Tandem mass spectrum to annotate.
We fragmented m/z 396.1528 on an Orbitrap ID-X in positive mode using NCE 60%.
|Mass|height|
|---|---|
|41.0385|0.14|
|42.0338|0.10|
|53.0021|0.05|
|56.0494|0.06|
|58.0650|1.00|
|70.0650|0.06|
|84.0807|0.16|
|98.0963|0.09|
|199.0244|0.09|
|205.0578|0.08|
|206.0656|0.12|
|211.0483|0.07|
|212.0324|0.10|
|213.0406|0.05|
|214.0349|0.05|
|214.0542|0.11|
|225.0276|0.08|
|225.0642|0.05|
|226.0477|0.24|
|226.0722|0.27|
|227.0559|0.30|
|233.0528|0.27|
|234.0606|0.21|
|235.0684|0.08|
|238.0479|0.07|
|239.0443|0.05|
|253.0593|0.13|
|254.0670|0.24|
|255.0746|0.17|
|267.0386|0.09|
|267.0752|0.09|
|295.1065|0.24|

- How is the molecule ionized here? [M+H]+
- what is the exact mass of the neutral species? 395.1457
- State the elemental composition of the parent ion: C19H21F3N3O3+
- Major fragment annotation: 227.0559 C11H8F3NO+; 226.0722 C11H9F3N2+; 58.0650 C3H8N+
- m/z 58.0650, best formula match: C3H8N+
- Going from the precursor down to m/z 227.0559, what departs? C8H13N2O2
- Identify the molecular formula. C19H20F3N3O3
- Note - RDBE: 10
- What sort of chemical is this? Quinolines and derivatives / Quinoline carboxylic acids
- Which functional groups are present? carboxylic acid; secondary amine; aniline nitrogen; benzene ring; pyridine; piperazine; aryl fluoride
- Name: Orbifloxacin
- Structure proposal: CC1CN(c2c(F)c(F)c3c(=O)c(C(=O)O)cn(C4CC4)c3c2F)CC(C)N1
